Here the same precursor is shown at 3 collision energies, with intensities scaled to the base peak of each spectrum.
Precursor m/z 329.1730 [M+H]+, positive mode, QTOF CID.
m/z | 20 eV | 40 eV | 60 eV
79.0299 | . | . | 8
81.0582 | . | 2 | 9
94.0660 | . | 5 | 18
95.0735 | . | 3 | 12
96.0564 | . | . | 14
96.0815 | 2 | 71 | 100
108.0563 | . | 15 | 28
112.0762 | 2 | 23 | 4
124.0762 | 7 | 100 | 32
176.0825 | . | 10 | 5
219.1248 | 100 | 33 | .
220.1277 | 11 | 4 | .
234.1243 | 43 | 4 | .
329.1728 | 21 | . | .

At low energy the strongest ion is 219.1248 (C11H15N4O+), but at high energy 96.0815 (C6H10N+) outgrows it.
Q: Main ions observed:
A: 234.1243 C12H16N3O2+, 219.1248 C11H15N4O+, 176.0825 C9H10N3O+, 124.0762 C7H10NO+, 112.0762 C6H10NO+, 108.0563 C5H6N3+, 96.0815 C6H10N+, 96.0564 C4H6N3+
Q: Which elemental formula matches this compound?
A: C16H20N6O2
Q: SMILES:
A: O=C(Nc1ncccn1)C1CCN(Cc2noc(C3CC3)n2)CC1
